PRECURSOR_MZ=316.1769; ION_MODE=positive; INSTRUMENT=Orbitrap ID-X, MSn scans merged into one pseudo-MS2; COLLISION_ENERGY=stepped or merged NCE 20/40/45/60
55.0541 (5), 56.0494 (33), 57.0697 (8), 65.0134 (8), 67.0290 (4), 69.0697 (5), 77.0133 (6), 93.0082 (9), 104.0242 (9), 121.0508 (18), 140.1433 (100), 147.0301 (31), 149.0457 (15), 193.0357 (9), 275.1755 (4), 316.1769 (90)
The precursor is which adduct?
[M+H]+
Neutral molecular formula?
C16H21N5O2
Top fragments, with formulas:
149.0457 C6H5N4O+; 147.0301 C6H3N4O+; 140.1433 C9H18N+; 121.0508 C5H5N4+; 56.0494 C3H6N+
Give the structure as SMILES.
CC(C)(C)C1CCN(C(=O)c2nc3cncnc3[nH]c2=O)CC1
